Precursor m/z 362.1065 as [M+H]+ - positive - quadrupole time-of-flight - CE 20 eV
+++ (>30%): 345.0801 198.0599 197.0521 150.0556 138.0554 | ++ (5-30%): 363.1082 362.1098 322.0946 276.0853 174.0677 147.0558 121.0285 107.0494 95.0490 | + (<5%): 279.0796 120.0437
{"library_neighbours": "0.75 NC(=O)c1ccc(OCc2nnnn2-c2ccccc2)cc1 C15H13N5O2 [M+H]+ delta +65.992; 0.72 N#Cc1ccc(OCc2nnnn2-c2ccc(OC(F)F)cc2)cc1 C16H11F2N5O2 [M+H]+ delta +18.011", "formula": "C16H13F2N5O3", "smiles": "NC(=O)c1ccc(OCc2nnnn2-c2ccc(OC(F)F)cc2)cc1"}
